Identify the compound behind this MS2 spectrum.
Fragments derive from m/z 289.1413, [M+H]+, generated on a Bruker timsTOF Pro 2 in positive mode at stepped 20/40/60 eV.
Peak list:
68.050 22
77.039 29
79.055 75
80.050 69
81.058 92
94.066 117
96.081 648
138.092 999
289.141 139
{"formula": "C13H16N6O2", "smiles": "Cn1nnc2c(=O)n(Cc3ncc(C(C)(C)C)o3)cnc21"}
